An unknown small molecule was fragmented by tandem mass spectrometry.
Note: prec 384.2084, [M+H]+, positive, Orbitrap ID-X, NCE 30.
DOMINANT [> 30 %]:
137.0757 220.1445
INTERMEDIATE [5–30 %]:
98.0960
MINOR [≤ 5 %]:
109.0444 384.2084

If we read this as [M+H]+, the neutral should be 384.2084 - 1.0073 = 383.2011 Da.
For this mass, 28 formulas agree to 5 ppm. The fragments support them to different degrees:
C22H26FN3O2 +0.6 ppm, 100%
C12H24F3N9O2 +1.6 ppm, 100%
C19H27F2N3O3 -2.4 ppm, 100%
C17H27ClFN7 +2.8 ppm, 100%
C15H23F2N9O +4.6 ppm, 100%
Tie-break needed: C22H26FN3O2 = C12H24F3N9O2 on fragment coverage. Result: C22H26FN3O2 (+0.6 ppm, RDBE 11).
Taking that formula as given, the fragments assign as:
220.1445 C12H18N3O+, loss of C10H9FO
137.0757 C9H10F+, loss of C13H17N3O2
98.0960 C6H12N+, loss of C16H15FN2O2
Bond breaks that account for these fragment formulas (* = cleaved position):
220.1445 *N1CCC(CNC(=O)c2ccccn2)CC1
137.0757 *C(C)(C)c1ccc(F)cc1
98.0960 *CC1CCN(*)CC1
We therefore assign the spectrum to CC(C)(C(=O)N1CCC(CNC(=O)c2ccccn2)CC1)c1ccc(F)cc1, a compound of formula C22H26FN3O2.
